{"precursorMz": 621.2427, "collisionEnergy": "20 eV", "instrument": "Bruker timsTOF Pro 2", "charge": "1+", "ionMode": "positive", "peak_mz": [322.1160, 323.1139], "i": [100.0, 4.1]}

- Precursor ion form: [2M+Na]+
- Neutral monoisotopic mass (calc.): 299.1270
- State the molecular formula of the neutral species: C16H17N3O3
- Fragment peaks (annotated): 322.1160 C16H17N3NaO3+
